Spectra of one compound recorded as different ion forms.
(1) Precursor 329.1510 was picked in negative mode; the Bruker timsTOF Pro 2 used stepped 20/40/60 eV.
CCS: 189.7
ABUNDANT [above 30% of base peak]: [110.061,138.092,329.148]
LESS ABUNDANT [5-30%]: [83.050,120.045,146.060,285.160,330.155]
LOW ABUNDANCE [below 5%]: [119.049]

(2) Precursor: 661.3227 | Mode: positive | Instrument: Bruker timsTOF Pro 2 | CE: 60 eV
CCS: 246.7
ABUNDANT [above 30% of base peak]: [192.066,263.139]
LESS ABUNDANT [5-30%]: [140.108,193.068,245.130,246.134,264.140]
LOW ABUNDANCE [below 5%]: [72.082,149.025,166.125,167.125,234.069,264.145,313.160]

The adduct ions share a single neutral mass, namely 330.1583 from 329.1510 as [M-H]-; 330.1577 from 661.3227 as [2M+H]+.
- What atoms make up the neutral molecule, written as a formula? C18H22N2O4
- Major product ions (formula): from the [2M+H]+ precursor, 263.139 C14H19N2O3+, 245.130 C14H17N2O2+, 192.066 C10H10NO3+, 140.108 C8H14NO+, 72.082 C4H10N+
- Which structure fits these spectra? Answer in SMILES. CC1(C)CN(C(=O)C2CC2)CCN1C(=O)c1cccc(C(=O)O)c1
